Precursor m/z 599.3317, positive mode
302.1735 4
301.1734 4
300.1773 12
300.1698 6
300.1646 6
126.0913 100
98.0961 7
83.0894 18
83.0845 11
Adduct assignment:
[2M+H]+
Suggest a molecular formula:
C17H21N3O2
Substance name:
1-[3-(4-ethylphenyl)-1,2,4-oxadiazole-5-carbonyl]-4-methylpiperidine
Suggested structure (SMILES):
CCc1ccc(-c2noc(C(=O)N3CCC(C)CC3)n2)cc1
Which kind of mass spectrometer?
Bruker timsTOF Pro 2
Which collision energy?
40 eV
